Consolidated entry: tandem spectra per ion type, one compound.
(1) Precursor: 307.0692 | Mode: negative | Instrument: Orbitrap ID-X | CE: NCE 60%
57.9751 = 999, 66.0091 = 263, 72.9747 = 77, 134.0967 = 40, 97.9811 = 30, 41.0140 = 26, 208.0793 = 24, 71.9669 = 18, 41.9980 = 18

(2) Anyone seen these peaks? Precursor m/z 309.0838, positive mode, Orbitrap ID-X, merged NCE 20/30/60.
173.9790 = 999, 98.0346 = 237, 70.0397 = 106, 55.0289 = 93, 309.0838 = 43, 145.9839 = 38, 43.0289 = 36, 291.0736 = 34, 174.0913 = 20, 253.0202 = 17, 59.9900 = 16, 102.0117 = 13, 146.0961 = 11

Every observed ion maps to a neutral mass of 308.0765 from 307.0692 as [M-H]-; 308.0765 from 309.0838 as [M+H]+.
1. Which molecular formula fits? C13H16N4OS2
2. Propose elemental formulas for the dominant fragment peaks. from the [M-H]- precursor, 72.9747 C2HOS-, 57.9751 CNS-
3. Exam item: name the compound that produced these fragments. 2-[(5-amino-1,3,4-thiadiazol-2-yl)sulfanyl]-N-(2-ethyl-6-methylphenyl)acetamide
4. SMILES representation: CCc1cccc(C)c1NC(=O)CSc1nnc(N)s1
